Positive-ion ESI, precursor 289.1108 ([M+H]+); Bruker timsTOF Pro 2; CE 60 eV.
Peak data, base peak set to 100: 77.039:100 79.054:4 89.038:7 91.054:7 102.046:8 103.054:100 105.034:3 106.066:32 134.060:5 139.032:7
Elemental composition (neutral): C16H17ClN2O
Detected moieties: amide, secondary amine, benzene ring, aryl chloride
Give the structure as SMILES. c1cc(CNC(C)c2ccccc2Cl)ccc1C(N)=O
Name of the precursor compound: 4-({[1-(2-chlorophenyl)ethyl]amino}methyl)benzamide
